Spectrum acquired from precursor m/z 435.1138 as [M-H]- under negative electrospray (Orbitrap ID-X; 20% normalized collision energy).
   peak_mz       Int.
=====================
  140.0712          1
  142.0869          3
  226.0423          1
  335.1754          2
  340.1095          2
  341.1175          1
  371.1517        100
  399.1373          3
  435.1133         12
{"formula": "C21H25ClN2O4S", "rdbe": "10", "name": "Tianeptine", "smiles": "CN1c2ccccc2C(NCCCCCCC(=O)O)c2ccc(Cl)cc2S1(=O)=O"}
